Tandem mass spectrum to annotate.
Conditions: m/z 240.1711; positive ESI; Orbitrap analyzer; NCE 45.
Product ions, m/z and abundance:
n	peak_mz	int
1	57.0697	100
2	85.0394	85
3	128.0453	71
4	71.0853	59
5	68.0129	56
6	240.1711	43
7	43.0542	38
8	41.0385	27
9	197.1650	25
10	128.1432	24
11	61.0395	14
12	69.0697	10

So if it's [M+H]+, the molecule itself is 240.1711 - 1.0073 = 239.1638 Da.
5 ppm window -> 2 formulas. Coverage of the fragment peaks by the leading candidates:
C12H21N3O2 +1.9 ppm, 100%
C9H22FN3O3 -2.9 ppm, 46%
Formula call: C12H21N3O2 | +1.9 ppm | RDBE 4
Product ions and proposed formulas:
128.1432 C8H18N+, loss of C4H4N2O2
128.0453 C4H6N3O2+, loss of C8H16
85.0394 C3H5N2O+, loss of C9H17NO
71.0853 C5H11+, loss of C7H11N3O2
69.0697 C5H9+, loss of C7H13N3O2
57.0697 C4H9+, loss of C8H13N3O2; butyl cation
43.0542 C3H7+, loss of C9H15N3O2
41.0385 C3H5+, loss of C9H17N3O2
Is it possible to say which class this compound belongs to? Organoheterocyclic compounds > Diazines > Pyrimidines and pyrimidine derivatives
Record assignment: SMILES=CCCCCCCCNc1cc(=O)[nH]c(=O)[nH]1; formula=C12H21N3O2
